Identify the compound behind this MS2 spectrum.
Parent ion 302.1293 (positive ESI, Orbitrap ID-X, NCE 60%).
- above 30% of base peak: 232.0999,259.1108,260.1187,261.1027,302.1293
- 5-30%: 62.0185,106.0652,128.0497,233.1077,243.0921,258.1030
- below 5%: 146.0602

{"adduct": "[M+H]+", "neutral_mass": "301.1215", "fragments": "260.1187 C17H14N3+, 243.0921 C17H11N2+, 106.0652 C7H8N+", "neutral_losses": "C2H2O (ketene) to 260.1187", "formula": "C19H15N3O", "smiles": "c12nc(-c3ccc(NC(C)=O)cc3)cn1ccc1ccccc12"}
